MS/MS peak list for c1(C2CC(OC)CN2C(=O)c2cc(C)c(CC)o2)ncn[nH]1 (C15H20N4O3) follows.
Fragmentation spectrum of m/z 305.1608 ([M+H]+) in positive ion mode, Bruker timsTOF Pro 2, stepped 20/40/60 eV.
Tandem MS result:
INTENSE: 96.056 [C4H6N3+],137.060 [C8H9O2+],195.088 [C8H11N4O2+],305.162 [C15H21N4O3+] | MODERATE: 79.055 [C6H7+],81.071 [C6H9+],100.040 [C4H6NO2+] | FAINT: 120.057 [C6H6N3+],122.037 [C5H4N3O+],210.113 [C11H16NO3+]
CCS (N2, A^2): 171.1
